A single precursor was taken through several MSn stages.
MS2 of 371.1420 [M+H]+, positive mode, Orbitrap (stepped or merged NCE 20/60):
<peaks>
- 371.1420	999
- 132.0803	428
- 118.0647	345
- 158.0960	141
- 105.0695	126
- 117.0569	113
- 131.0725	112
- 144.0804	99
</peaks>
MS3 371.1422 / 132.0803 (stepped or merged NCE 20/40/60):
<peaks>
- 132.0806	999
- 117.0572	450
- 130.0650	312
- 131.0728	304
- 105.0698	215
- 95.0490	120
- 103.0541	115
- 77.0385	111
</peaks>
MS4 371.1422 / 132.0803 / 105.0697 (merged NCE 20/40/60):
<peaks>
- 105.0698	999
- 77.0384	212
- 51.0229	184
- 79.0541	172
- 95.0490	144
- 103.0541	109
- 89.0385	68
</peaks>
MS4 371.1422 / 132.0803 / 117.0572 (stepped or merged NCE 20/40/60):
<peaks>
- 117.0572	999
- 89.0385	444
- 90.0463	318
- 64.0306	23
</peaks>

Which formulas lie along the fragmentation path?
C20H23N2O3S+, minus C11H13NO3S gives C9H10N+, minus CHN gives C8H9+
C20H23N2O3S+, minus C11H13NO3S gives C9H10N+, minus CH3 gives C8H7N+
formula: C20H22N2O3S
smiles: Cc1ccc(N2C(=O)N(c3cccc(C)c3C)C3CS(=O)(=O)CC32)cc1
